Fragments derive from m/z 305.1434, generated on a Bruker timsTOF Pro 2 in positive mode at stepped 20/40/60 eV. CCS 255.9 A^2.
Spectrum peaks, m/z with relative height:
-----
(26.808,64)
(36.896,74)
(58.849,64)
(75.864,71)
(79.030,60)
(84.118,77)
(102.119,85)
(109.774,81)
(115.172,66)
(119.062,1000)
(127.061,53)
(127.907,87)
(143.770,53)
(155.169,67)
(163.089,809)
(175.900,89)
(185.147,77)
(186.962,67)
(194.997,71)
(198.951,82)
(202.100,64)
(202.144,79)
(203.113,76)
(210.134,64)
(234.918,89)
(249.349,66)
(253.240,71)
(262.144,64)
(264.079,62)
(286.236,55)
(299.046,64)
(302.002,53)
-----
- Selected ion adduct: [M+H]+
- Which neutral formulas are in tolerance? C10H23F2N2O4P (-0.7 ppm), C15H20N4OS (+1.1 ppm), C14H24O5S (+5.5 ppm), C17H18F2N2O (-8.5 ppm); 32 CHNOPSFCl formulas within 10 ppm
- Which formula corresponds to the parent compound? C15H20N4OS
- What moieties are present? urea; pyridine; thiazole
- Predicted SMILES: Cc1cc(C)c(NC(=O)NC(C)c2ncc(C)s2)c(C)n1
